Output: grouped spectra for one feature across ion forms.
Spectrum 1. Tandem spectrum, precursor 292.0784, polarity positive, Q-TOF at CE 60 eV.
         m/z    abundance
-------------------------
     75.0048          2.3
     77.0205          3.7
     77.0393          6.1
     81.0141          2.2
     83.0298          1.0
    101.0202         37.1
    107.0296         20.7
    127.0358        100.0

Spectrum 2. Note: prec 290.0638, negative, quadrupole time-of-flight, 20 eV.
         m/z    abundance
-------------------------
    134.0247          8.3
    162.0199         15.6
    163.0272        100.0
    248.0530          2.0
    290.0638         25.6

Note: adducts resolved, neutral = 291.0711 from 292.0784 as [M+H]+; 291.0711 from 290.0638 as [M-H]-.
1. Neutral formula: C15H11F2NO3
2. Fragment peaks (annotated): from the [M-H]- precursor, 163.0272 C8H5NO3-, 162.0199 C8H4NO3-, 134.0247 C7H4NO2-
3. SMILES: O=C1COc2cccc(OCc3ccc(F)c(F)c3)c2N1
